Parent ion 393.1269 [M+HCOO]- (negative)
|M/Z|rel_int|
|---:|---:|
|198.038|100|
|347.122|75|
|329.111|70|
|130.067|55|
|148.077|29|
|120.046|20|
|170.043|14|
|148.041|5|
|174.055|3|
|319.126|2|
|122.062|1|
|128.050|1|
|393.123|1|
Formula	C18H18F2N2O3
Fragments	347.122 C18H17F2N2O3-, 329.111 C18H15F2N2O2-, 198.038 C9H6F2NO2-
Rdbe	10
Smiles	C1c2ccccc2C(NC(=O)NCc2cccc(OC(F)F)c2)C1O
Instrument	Bruker timsTOF Pro 2
Collision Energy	stepped 20/40/60 eV
Ccs	189.1
